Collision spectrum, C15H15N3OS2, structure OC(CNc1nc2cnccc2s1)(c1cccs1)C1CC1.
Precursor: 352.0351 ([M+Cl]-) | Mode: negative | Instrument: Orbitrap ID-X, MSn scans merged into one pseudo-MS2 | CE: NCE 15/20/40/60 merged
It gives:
S (30-100%) at m/z 57.9756, 82.9960 [C4H3S-], 135.0021 [C6H3N2S-], 149.0052 [C6H3N3S-], 232.0548 [C11H10N3OS-], 316.0578 [C15H14N3OS2-].
M (5-30%) at m/z 150.0129 [C6H4N3S-].
W (0-5%) at m/z 96.0455 [C5H6NO-], 108.0455.
